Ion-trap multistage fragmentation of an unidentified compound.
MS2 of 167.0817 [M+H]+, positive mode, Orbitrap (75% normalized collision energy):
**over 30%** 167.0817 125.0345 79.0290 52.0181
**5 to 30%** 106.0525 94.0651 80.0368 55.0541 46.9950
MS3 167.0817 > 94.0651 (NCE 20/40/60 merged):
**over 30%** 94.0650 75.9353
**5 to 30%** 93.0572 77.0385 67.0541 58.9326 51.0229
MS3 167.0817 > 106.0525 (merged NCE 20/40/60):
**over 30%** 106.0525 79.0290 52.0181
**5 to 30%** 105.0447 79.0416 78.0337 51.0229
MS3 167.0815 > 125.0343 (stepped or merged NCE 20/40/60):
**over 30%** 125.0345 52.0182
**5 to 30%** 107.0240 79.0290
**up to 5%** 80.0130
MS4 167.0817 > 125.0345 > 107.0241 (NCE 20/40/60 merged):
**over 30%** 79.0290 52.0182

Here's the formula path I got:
C8H11N2O2+ -(C2H5O2)-> C6H6N2+
C8H11N2O2+ -(C3H6)-> C5H5N2O2+ -(H2O)-> C5H3N2O+
1. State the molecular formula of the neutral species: C8H10N2O2
2. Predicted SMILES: n1c(C(=O)O)cn2c1CCCC2
3. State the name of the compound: 5,6,7,8-tetrahydroimidazo[1,2-a]pyridine-2-carboxylic acid
